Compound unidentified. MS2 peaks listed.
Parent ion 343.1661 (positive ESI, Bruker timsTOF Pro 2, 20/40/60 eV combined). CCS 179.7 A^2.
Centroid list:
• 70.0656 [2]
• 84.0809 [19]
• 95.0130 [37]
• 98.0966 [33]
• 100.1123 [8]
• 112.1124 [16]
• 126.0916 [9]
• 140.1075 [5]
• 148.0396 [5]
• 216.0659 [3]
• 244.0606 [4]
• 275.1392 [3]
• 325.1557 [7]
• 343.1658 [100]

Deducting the [M+H]+ adduct from the precursor gives 343.1661 - 1.0073 = 342.1588 Da.
56 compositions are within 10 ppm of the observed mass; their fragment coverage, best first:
C19H22N2O4 +2.5 ppm, 100%
C14H23ClN6O2 +5.0 ppm, 100%
C12H22N8O2S +0.5 ppm, 93%
C16H23FN2O5 -0.8 ppm, 93%
C13H23N6O3P +5.5 ppm, 93%
Result: C19H22N2O4 (+2.5 ppm, RDBE 10). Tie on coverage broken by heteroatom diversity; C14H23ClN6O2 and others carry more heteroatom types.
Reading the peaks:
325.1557 C19H21N2O3+, loss of water (H2O)
148.0396 C8H6NO2+, loss of C11H17NO2
140.1075 C8H14NO+, loss of C11H9NO3
126.0916 C7H12NO+, loss of C12H11NO3
112.1124 C7H14N+, loss of C12H9NO4
100.1123 C6H14N+, loss of C13H9NO4
98.0966 C6H12N+, loss of C13H11NO4
95.0130 C5H3O2+, loss of C14H20N2O2
84.0809 C5H10N+, loss of C14H13NO4
Hence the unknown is O=C(Nc1cccc(OCC(=O)N2CCCCCC2)c1)c1ccco1, corresponding to C19H22N2O4.
